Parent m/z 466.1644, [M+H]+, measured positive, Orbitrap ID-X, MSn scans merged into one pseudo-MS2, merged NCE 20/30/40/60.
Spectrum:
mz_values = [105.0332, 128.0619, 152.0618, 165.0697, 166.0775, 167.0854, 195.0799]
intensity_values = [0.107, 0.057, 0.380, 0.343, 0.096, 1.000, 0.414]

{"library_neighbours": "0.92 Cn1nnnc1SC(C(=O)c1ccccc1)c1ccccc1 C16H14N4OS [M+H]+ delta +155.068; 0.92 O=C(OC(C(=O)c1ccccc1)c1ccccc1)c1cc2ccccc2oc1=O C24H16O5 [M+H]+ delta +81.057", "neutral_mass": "465.1576", "candidate_formulas": "C21H33ClFNO3S2 (-0.7 ppm), C29H23NO5 (-1.1 ppm), C16H22F3N7O6 (-2.7 ppm), C16H27F4N3O6S (+3.1 ppm); 121 CHNOPSFCl formulas within 5 ppm", "formula": "C29H23NO5", "smiles": "O=C(OC(C(=O)c1ccccc1)c1ccccc1)c1cccc(N2C(=O)C3CC=CCC3C2=O)c1", "name": "2-oxo-1,2-diphenylethyl 3-(1,3-dioxo-1,3,3a,4,7,7a-hexahydro-2H-isoindol-2-yl)benzoate"}
